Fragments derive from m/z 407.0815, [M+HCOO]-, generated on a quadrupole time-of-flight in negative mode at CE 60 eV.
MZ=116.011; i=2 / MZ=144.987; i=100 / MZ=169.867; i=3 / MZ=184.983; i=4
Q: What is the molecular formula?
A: C18H16ClFN2O3
Q: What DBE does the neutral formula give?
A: 11
Q: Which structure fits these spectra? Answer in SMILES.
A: Fc1ccc(OCC(=O)N2CCCc3c(C(N)=O)cccc32)c(Cl)c1
